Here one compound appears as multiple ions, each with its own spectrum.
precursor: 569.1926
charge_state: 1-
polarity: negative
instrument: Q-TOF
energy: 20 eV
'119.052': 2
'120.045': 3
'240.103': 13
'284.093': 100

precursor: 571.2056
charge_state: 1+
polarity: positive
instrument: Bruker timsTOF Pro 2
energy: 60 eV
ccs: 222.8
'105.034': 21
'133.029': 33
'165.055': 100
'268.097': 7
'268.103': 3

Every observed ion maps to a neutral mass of 285.0999 from 569.1926 as [2M-H]-; 285.0992 from 571.2056 as [2M+H]+.
Molecular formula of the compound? C16H15NO4
Top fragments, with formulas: from the [2M+H]+ precursor, 268.097 C16H14NO3+, 165.055 C9H9O3+, 133.029 C8H5O2+, 105.034 C7H5O+
Any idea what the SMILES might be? COc1ccc(CNC(=O)c2ccccc2)cc1C(=O)O
